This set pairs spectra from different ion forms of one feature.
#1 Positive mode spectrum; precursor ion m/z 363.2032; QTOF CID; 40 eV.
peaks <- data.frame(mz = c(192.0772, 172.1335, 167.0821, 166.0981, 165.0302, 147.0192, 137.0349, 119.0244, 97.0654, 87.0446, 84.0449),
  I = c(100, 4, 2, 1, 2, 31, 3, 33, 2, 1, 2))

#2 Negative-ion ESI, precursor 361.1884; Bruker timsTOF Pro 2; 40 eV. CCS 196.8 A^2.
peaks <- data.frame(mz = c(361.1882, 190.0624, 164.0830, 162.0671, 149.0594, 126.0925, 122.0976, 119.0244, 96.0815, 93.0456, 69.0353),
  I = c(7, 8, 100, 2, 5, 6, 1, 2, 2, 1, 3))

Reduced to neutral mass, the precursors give 362.1959 from 363.2032 as [M+H]+, 362.1957 from 361.1884 as [M-H]-.
Candidate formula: C18H26N4O4
Major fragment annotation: from the [M-H]- precursor, 190.0624 C9H8N3O2-; 164.0830 C8H10N3O-; 149.0594 C9H9O2-; 126.0925 C7H12NO-
Molecular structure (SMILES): CC1CN(C(=O)Nc2ccnc(C(=O)N(C)C)c2)CC2(CCOCC2)O1
